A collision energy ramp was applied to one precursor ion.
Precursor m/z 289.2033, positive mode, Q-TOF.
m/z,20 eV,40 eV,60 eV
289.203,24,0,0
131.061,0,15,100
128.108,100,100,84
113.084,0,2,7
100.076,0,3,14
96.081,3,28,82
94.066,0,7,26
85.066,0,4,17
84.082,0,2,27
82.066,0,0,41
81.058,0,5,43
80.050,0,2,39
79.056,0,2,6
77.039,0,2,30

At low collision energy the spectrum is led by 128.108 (C7H14NO+); at high energy, 131.061 (C8H7N2+) takes over.
Q: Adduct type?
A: [M+H]+
Q: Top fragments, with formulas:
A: 131.061 C8H7N2+, 128.108 C7H14NO+, 100.076 C5H10NO+, 96.081 C6H10N+, 94.066 C6H8N+, 85.066 C5H9O+, 84.082 C5H10N+, 82.066 C5H8N+
Q: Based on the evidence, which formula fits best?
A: C16H24N4O
Q: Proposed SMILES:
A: COC1CC(CN(C)Cc2ccc3cn[nH]c3c2)N(C)C1
